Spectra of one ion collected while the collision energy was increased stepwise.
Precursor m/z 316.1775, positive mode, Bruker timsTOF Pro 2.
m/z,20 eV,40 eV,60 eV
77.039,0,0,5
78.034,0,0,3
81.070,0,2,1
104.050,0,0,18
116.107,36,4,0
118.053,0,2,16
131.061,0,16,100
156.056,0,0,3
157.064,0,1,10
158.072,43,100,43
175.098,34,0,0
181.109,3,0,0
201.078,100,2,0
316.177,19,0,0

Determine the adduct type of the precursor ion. [M+H]+. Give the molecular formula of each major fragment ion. 201.078 C10H9N4O+, 175.098 C9H11N4+, 158.072 C9H8N3+, 118.053 C7H6N2+, 116.107 C6H14NO+, 104.050 C7H6N+. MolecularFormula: C16H21N5O2. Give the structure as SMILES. O=C(NCc1cccnc1-n1cccn1)NCC1CCCOC1.
